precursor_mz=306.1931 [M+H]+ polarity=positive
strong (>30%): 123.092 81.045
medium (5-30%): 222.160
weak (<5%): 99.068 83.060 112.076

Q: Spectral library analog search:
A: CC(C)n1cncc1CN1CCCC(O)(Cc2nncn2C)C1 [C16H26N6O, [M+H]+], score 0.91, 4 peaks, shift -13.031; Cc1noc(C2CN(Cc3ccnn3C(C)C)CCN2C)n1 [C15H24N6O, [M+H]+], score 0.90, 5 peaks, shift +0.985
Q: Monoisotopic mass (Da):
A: 305.1852
Q: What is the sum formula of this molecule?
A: C15H23N5O2
Q: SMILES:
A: C1(c2nc(C)no2)C(C)OCCN1Cc1ccn(C(C)C)n1
Q: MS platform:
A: Bruker timsTOF Pro 2
Q: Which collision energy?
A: 40 eV
Q: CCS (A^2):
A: 169.2
